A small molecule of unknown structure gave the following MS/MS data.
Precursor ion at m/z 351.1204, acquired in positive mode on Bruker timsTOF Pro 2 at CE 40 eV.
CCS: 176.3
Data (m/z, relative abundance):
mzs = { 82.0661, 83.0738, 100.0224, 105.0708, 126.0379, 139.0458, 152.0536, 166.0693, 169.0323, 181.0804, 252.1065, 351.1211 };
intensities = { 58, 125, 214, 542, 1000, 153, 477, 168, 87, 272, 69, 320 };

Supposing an [M+H]+ ion, M works out to 351.1204 - 1.0073 = 350.1131 Da.
101 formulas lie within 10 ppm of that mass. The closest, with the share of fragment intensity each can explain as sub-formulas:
C14H23FN2O3S2 -0.8 ppm, 100%
C12H17F3N6OS -1.5 ppm, 100%
C15H16F2N6S +1.7 ppm, 100%
C17H22N2O2S2 +2.4 ppm, 100%
C13H18F3N4O2P +3.4 ppm, 100%
Explained-intensity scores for C17H22N2O2S2 and C15H16F2N6S are indistinguishable; the molecular formula is C17H22N2O2S2 (+2.4 ppm, RDBE 8).
Annotated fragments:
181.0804 C9H13N2S+, loss of C8H10O2S
169.0323 C8H9O2S+, loss of C9H14N2S
166.0693 C9H12NS+, loss of C8H11NO2S
152.0536 C8H10NS+, loss of C9H13NO2S
139.0458 C7H9NS+, loss of C10H14NO2S
126.0379 C6H8NS+, loss of C11H15NO2S
105.0708 C8H9+, loss of C9H14N2O2S2
100.0224 C4H6NS+, loss of C13H17NO2S
83.0738 C5H9N+, loss of C12H14NO2S2
Here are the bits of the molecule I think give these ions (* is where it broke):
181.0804 *N1CCCC(c2nc(C)cs2)C1
169.0323 *S(=O)(=O)c1ccccc1CC
166.0693 *CCCC(C*)c1nc(C)cs1
105.0708 *c1ccccc1CC
Match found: C17H22N2O2S2 / CCc1ccccc1S(=O)(=O)N1CCCC(c2nc(C)cs2)C1
Be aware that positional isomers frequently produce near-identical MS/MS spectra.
